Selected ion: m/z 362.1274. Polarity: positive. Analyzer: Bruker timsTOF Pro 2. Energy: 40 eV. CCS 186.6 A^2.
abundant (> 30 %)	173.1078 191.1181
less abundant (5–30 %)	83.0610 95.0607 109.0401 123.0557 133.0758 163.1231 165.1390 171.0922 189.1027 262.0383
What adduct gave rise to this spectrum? [M+H]+. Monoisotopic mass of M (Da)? 361.1193. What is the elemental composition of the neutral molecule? C18H20ClN3O3. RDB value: 10. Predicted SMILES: Cn1cc(C(=O)Nc2ccc(Cl)c(C(=O)O)c2)c(C2CCCCC2)n1.
